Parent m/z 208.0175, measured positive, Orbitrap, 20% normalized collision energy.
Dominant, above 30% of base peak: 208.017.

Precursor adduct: [M+H]+. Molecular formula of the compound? C8H5N3O2S. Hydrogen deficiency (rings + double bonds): 8.
